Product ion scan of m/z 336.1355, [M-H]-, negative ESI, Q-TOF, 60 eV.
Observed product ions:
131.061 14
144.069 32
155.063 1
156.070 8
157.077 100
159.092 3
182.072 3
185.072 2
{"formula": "C19H19N3O3", "fragments": "159.092 C10H11N2-, 157.077 C10H9N2-, 156.070 C10H8N2-, 144.069 C9H8N2-, 131.061 C8H7N2-", "smiles": "Cc1cccc2[nH]c(CCC(=O)NCc3cccc(C(=O)O)c3)nc12"}
